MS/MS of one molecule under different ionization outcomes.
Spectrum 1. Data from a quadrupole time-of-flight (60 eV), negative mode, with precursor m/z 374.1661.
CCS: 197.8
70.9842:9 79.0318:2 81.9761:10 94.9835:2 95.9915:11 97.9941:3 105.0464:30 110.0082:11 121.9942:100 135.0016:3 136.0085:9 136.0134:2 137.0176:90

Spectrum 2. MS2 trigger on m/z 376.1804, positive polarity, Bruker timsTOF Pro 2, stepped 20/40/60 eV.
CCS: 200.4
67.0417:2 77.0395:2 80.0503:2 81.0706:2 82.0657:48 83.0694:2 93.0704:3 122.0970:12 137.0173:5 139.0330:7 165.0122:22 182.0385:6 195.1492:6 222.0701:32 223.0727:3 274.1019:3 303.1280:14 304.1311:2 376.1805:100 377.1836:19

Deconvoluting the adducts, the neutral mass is 375.1734 from 374.1661 as [M-H]-, 375.1731 from 376.1804 as [M+H]+.
What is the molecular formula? C18H25N5O2S
Note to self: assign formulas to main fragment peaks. from the [M-H]- precursor, 137.0176 C6H5N2S-, 136.0085 C6H4N2S-, 121.9942 C5H2N2S-, 105.0464 C6H5N2-
Report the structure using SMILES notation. Cc1cn2cc(C(=O)NC3CC4CCC(C3)N4CC(=O)N(C)C)sc2n1
